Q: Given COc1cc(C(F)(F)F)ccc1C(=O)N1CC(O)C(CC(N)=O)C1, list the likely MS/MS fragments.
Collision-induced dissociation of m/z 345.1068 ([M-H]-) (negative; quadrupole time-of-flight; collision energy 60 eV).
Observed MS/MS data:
dominant (over 30%)	145.027 [C7H4F3-]
intermediate (5 to 30%)	200.039
minor (up to 5%)	199.029 200.026
CCS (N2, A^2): 182.8
